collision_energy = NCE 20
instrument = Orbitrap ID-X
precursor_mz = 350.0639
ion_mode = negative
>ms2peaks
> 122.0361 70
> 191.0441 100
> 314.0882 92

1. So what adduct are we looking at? [M+Cl]-
2. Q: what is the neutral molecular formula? C12H12F3N5O2
3. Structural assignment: Cc1cc(NC(=O)C(C)n2nc(C(F)(F)F)ccc2=O)n[nH]1
